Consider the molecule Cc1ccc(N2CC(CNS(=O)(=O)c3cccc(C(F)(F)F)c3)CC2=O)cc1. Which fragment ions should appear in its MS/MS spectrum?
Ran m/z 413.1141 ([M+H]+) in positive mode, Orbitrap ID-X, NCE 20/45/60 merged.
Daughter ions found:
intense | 120.0805 [C8H10N+], 413.1142 [C19H20F3N2O3S+]
moderate | 84.0440 [C4H6NO+], 107.0726 [C7H9N+], 121.0882 [C8H11N+], 145.0258 [C7H4F3+], 173.0322, 373.1015 [C19H18FN2O3S+]
faint | 55.0539 [C4H7+], 158.0961 [C11H12N+], 174.0913 [C11H12NO+], 188.1068 [C12H14NO+], 208.9878 [C7H4F3O2S+], 232.1125, 261.1149, 279.1058
